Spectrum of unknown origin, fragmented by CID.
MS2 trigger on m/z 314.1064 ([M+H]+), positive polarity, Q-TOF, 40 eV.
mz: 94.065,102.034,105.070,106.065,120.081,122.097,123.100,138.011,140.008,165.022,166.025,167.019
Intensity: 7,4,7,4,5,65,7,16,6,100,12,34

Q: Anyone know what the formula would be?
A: C17H16ClN3O
Q: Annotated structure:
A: c1cc(Cl)c(C#N)c(NCC(=O)Nc2ccccc2CC)c1
